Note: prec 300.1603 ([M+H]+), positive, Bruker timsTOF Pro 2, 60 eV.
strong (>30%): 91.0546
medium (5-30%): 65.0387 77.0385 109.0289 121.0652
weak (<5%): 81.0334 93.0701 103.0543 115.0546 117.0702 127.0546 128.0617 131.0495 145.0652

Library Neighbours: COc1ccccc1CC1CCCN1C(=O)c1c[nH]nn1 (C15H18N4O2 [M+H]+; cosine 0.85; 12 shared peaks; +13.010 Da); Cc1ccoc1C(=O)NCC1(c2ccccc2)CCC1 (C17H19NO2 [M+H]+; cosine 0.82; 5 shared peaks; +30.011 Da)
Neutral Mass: 299.1521
Candidate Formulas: C18H21NO3 (+2.9 ppm), C16H23F2NS (+3.7 ppm), C9H26N5O2PS (-4.9 ppm), C13H27F2NS2 (-7.6 ppm); 24 CHNOPSFCl formulas within 10 ppm
Formula: C18H21NO3
Fragments: 121.0652 C8H9O+, 109.0289 C6H5O2+, 91.0546 C7H7+
Diagnostic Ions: 77.0385 = phenyl
Groups: amide; methoxy; benzene ring; furan
Smiles: COc1ccccc1C1(CNC(=O)c2occc2C)CCC1
